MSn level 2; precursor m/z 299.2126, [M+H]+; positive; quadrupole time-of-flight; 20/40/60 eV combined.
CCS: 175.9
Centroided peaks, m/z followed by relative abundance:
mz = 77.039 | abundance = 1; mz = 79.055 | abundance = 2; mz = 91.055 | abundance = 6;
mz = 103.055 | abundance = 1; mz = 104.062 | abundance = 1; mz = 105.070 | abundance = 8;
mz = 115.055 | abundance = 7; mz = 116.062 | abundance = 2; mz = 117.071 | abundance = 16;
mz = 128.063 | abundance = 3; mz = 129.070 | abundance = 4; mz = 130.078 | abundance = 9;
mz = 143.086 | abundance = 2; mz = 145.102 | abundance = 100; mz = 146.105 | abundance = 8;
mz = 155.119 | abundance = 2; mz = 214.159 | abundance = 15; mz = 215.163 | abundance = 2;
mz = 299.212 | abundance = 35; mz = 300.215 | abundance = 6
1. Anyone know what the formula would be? C19H26N2O
2. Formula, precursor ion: C19H27N2O+
3. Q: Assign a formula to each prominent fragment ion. 214.159 C15H20N+, 145.102 C11H13+, 130.078 C10H10+, 129.070 C10H9+, 117.071 C9H9+, 115.055 C9H7+, 105.070 C8H9+, 91.055 C7H7+
4. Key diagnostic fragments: 91.055 = benzyl/tropylium
5. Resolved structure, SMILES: O=C(NC1CC1)C1CCCN1Cc1ccc2c(c1)CCCC2
6. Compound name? N-cyclopropyl-1-[(5,6,7,8-tetrahydronaphthalen-2-yl)methyl]pyrrolidine-2-carboxamide
